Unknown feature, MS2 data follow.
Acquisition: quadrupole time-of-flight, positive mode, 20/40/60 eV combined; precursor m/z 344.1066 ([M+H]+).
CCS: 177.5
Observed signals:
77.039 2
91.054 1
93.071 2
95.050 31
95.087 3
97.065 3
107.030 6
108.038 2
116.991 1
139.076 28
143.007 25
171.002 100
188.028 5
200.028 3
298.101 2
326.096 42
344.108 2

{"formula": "C16H19ClFNO4", "smiles": "Cc1cc(C(=O)NCC(C(=O)O)C2CCOCC2)c(Cl)cc1F"}
